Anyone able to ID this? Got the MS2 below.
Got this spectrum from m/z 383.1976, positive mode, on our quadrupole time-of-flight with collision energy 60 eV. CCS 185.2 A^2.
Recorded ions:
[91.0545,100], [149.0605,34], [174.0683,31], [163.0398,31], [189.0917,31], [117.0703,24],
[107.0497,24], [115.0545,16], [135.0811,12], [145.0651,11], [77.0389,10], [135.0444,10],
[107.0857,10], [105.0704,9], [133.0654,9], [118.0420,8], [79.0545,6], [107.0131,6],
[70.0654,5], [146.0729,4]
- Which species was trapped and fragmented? [M+H]+
- Monoisotopic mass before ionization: 382.1893
- Deduce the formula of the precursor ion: C22H27N2O4+
- Write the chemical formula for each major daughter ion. 189.0917 C12H13O2+, 174.0683 C11H10O2+, 149.0605 C9H9O2+, 135.0811 C9H11O+, 117.0703 C9H9+, 115.0545 C9H7+, 107.0497 C7H7O+, 91.0545 C7H7+
- What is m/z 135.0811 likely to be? C9H11O+
- Fragment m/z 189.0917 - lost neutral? C10H14N2O2
- Telltale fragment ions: 91.0545 = benzyl/tropylium, 77.0389 = phenyl
- Anyone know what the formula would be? C22H26N2O4
- rdbe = 11
- Functional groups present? urea, benzene ring, pyrrolidine
- Molecular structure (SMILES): CCOc1ccccc1CNC(=O)N1CCCC1c1cccc2c1OCCO2
- What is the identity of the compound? 2-(2,3-dihydro-1,4-benzodioxin-5-yl)-N-[(2-ethoxyphenyl)methyl]pyrrolidine-1-carboxamide
